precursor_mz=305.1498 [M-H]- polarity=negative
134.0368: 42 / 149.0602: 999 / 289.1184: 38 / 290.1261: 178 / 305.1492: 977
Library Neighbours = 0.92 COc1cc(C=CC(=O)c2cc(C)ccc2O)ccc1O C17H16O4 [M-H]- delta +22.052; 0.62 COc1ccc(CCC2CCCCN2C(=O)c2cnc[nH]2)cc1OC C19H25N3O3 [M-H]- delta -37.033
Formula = C16H22N2O4
Fragments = 290.1261 C15H18N2O4-; 149.0602 C9H9O2-; 134.0368 C8H6O2-
Neutral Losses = CH3 (a methyl radical) to 290.1261
Class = Cinnamic acids and derivatives / Hydroxycinnamic acids and derivatives
Smiles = N(CCCCNC(C)=O)C(=O)C=Cc1ccc(O)c(OC)c1
Instrument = Orbitrap ID-X
Collision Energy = NCE 20%
